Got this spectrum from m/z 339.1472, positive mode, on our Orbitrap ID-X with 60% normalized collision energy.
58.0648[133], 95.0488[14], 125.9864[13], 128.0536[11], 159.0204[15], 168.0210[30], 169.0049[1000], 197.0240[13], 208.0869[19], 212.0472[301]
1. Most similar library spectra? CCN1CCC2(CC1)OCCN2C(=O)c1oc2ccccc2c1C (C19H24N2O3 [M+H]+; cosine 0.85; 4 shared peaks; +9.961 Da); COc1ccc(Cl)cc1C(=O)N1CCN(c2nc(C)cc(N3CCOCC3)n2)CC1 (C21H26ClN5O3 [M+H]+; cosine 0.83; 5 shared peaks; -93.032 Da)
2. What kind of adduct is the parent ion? [M+H]+
3. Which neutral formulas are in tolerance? C17H23ClN2O3 (+0.6 ppm), C18H18F4N2 (-2.0 ppm), C15H28ClO4P (-4.3 ppm), C13H16F2N8O (-4.7 ppm); 26 CHNOPSFCl formulas within 5 ppm
4. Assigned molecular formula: C17H23ClN2O3
5. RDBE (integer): 7
6. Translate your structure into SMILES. CCN1CCC2(CC1)OCCN2C(=O)c1ccc(OC)c(Cl)c1
